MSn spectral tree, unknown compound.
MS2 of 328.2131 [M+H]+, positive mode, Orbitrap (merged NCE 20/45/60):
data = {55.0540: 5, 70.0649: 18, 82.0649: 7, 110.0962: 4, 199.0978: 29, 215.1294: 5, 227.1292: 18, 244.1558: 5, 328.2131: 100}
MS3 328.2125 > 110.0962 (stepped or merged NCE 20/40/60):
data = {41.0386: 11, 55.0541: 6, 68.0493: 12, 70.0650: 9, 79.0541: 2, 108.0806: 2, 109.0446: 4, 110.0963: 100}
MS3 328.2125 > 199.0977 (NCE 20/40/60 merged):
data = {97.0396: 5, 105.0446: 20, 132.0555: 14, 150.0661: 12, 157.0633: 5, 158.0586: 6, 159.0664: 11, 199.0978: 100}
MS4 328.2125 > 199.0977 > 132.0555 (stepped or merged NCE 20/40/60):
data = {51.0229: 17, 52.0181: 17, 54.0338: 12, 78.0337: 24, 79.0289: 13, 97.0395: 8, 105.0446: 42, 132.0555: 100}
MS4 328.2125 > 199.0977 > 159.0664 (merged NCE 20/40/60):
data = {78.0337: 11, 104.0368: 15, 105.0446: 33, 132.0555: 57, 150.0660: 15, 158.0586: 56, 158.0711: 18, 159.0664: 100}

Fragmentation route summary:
C18H26N5O+ -(C11H14N4O)-> C7H12N+
C18H26N5O+ -(C7H15NO)-> C11H11N4+ -(C4H5N)-> C7H6N3+
C18H26N5O+ -(C7H15NO)-> C11H11N4+ -(C3H4)-> C8H7N4+
1. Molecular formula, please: C18H25N5O
2. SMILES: c1cn2nc(C3CC3)cc2c(NC2CCN(C3CCOCC3)C2)n1
